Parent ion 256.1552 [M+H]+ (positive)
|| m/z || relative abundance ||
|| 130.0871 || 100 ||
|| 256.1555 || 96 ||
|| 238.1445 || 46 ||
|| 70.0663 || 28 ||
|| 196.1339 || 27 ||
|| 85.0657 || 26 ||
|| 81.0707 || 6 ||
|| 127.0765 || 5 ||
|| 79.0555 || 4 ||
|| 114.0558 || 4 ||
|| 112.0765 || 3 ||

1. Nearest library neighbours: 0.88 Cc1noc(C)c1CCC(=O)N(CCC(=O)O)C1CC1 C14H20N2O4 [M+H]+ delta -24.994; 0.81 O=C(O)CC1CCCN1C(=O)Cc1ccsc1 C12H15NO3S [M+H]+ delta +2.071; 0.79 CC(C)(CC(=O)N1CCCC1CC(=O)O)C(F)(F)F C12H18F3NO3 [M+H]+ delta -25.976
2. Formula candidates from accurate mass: C10H22FNO5 (-1.1 ppm), C13H21NO4 (+3.4 ppm), C13H22ClN3 (-9.0 ppm); 9 CHNOPSFCl formulas within 10 ppm
3. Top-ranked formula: C13H21NO4
4. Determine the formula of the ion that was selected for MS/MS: C13H22NO4+
5. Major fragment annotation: 238.1445 C13H20NO3+, 196.1339 C11H18NO2+, 130.0871 C6H12NO2+, 85.0657 C5H9O+, 70.0663 C4H8N+
6. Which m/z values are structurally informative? 70.0663 = pyrrolinium (proline/pyrrolidine immonium)
7. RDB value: 4
8. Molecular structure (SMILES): O=C(O)CC1CCCN1C(=O)CC1CCCCO1
9. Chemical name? 2-{1-[2-(oxan-2-yl)acetyl]pyrrolidin-2-yl}acetic acid
10. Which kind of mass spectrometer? Bruker timsTOF Pro 2
11. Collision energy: stepped 20/40/60 eV
